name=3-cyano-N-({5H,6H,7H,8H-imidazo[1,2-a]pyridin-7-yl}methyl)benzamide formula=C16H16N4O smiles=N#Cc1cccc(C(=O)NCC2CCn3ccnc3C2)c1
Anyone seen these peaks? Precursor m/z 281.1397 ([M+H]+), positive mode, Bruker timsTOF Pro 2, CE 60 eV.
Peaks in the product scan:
"n","Product m/z","Relative intensity"
"1","74.0158","0.03"
"2","75.0234","0.06"
"3","80.0503","0.03"
"4","81.0456","0.21"
"5","93.0456","0.04"
"6","94.0527","0.03"
"7","95.0608","0.07"
"8","102.0345","1.00"
"9","106.0538","0.19"
"10","107.0608","0.16"
"11","119.0612","0.42"
"12","120.0449","0.05"
"13","121.0769","0.98"
"14","133.0768","0.08"
"15","135.0928","0.13"
Ion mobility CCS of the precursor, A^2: 172.1
